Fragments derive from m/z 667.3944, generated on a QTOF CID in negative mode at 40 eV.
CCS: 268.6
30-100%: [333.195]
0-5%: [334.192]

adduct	[2M-H]-
formula	C17H26N4O3
